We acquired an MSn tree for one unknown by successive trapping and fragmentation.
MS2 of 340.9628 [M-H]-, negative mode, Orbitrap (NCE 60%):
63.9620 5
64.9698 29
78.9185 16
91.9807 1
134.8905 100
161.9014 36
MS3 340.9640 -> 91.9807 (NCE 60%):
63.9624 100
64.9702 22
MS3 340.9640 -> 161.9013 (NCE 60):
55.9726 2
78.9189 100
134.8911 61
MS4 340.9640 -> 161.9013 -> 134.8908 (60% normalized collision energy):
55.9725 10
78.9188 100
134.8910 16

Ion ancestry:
C9H14BrN2O3S2- -(C8H12BrNOS)-> CH2NO2S-
C9H14BrN2O3S2- -(C6H13NO3S)-> C3HBrNS- -(CHN)-> C2BrS-
{"formula": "C9H15BrN2O3S2", "smiles": "CC(C)CC(O)CNS(=O)(=O)c1sncc1Br"}
